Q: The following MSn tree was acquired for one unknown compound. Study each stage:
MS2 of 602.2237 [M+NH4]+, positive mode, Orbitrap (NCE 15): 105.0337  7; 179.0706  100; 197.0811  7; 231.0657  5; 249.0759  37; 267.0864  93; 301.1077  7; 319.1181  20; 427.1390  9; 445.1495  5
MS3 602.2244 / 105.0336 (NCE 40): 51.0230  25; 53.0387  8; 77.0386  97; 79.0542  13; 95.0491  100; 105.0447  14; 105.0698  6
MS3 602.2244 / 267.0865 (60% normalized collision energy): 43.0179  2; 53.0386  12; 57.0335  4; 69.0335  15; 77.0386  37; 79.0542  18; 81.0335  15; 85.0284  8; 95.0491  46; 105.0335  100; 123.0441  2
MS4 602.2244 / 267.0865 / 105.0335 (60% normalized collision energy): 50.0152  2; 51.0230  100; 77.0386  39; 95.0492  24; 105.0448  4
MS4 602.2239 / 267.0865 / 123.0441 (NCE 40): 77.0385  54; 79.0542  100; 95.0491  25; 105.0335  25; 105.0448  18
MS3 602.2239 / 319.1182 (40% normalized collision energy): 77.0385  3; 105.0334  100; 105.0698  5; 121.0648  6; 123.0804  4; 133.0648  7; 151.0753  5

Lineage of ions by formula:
C30H36NO12+, minus C23H31NO11 gives C7H5O+
C30H36NO12+, minus C17H21NO6 gives C13H15O6+, minus C6H10O5 gives C7H5O+
C30H36NO12+, minus C17H21NO6 gives C13H15O6+, minus C6H8O4 gives C7H7O2+
C30H36NO12+, minus C13H17NO6 gives C17H19O6+
Which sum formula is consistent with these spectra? C30H32O12
Compound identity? Benzoylpaeoniflorin
Tentative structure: CC12CC3(O)OC(O1)C1(COC(=O)c4ccccc4)C3CC21OC1OC(COC(=O)c2ccccc2)C(O)C(O)C1O
Primary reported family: Paeoniaceae
